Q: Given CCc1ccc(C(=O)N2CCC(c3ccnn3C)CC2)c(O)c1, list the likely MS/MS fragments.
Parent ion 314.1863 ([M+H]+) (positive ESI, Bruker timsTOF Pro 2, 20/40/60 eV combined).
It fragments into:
-----
> 77.0392; 7
> 84.0813; 11
> 91.0546; 5
> 103.0547; 4
> 134.0366; 2
> 149.0602; 77
> 166.1348; 100
> 314.1869; 19
-----
